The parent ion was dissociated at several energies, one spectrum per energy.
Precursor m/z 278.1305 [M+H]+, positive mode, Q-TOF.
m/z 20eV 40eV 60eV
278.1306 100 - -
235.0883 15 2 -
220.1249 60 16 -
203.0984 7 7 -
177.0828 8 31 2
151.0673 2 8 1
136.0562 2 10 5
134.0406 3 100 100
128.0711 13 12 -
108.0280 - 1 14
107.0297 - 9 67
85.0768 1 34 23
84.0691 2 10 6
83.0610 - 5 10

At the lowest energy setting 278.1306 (C14H17FN3O2+) is the base peak; at the highest, 134.0406 (C8H5FN+) is.
FORMULA	C14H16FN3O2
SMILES	N#Cc1ccc(F)cc1CN1CCN(C(=O)CO)CC1
